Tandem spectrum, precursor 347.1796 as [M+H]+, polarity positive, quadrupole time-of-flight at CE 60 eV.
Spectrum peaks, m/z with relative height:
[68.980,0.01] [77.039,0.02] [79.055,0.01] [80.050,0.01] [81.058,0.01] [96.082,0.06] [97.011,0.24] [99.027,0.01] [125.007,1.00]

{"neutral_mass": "346.1715", "precursor_ion": "C19H27N2O2S+", "formula": "C19H26N2O2S", "rdbe": "8", "groups": "amide; pyrrolidine; thiophene", "smiles": "C(=O)(NC1CC2CN(C(=O)CC3CC3(C)C)CC21)c1csc(C)c1"}
